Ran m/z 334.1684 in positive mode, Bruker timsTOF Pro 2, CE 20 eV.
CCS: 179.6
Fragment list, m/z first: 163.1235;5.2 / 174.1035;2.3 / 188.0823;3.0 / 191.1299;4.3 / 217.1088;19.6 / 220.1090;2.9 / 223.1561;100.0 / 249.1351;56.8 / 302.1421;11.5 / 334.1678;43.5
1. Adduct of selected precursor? [M+H]+
2. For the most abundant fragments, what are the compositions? 302.1421 C15H17FN5O+; 249.1351 C12H17N4O2+; 217.1088 C11H13N4O+
3. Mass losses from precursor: CH4O (methanol) to 302.1421
4. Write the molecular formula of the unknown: C16H20FN5O2
5. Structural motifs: amide, methoxy, pyrrolidine, aryl fluoride
6. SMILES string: COCc1n[nH]c(C2CN(C(=O)c3cc(F)c[nH]3)CC2C2CC2)n1
